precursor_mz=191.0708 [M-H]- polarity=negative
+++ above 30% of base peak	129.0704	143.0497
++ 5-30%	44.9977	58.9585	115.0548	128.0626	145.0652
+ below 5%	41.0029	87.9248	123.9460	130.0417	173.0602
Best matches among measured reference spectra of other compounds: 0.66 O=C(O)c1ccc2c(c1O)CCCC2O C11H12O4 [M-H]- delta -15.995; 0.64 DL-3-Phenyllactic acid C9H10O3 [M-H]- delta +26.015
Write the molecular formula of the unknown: C11H12O3
Proposed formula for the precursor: C11H11O3-
Fragment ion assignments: 145.0652 C10H9O-; 143.0497 C10H7O-; 129.0704 C10H9-; 128.0626 C10H8-; 44.9977 CHO2-
Which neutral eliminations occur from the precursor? CH2O2 (formic acid (or H2O + CO)) to 145.0652
Structure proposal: O=C(O)C1(O)CCc2ccccc2C1
Instrument: Orbitrap ID-X
Which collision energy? 60% (normalized)
